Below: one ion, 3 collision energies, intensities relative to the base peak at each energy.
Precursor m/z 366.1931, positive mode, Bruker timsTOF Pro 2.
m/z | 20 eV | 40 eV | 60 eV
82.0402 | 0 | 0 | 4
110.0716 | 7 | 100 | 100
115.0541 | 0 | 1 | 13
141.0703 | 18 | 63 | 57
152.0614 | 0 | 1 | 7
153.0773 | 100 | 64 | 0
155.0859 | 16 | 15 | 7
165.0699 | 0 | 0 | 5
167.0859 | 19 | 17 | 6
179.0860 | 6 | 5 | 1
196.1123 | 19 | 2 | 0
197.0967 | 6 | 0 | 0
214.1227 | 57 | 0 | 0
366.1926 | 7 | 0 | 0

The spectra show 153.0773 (C6H9N4O+) as the strongest signal at low energy, with 110.0716 (C5H8N3+) taking its place at high energy.
Name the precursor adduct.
[M+H]+
Composition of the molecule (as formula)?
C20H23N5O2
SMILES:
CC(NC(=O)N1CC(OCc2cccc3ccccc23)C1)c1nncn1C
So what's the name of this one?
N-[1-(4-methyl-4H-1,2,4-triazol-3-yl)ethyl]-3-[(naphthalen-1-yl)methoxy]azetidine-1-carboxamide
